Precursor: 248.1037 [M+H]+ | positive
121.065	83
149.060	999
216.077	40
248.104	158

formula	C12H13N3O3
fragments	216.077 C11H10N3O2+; 149.060 C9H9O2+; 121.065 C8H9O+
neutral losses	CH4O (methanol) to 216.077
groups	ester, methoxy, benzene ring
smiles	COC(=O)c1ccc(CNc2nnc(C)o2)cc1
instrument	Bruker timsTOF Pro 2
collision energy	20 eV
ccs	157.3
